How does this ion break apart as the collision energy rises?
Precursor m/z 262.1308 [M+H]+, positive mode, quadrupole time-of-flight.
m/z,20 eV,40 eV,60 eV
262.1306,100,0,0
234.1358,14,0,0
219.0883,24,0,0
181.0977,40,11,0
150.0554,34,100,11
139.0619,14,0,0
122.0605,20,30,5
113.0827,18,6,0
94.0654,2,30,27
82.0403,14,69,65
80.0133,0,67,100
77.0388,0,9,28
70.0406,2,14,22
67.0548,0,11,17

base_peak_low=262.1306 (C12H16N5O2+); base_peak_high=80.0133 (C4H2NO+)
Identify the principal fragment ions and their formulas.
234.1358 C11H16N5O+, 219.0883 C10H11N4O2+, 181.0977 C9H13N2O2+, 150.0554 C8H8NO2+, 139.0619 C5H7N4O+, 122.0605 C7H8NO+, 113.0827 C4H9N4+, 94.0654 C6H8N+
What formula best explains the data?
C12H15N5O2
Which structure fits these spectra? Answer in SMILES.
CN(Cc1nnc[nH]1)C(=O)c1onc2c1CCCC2
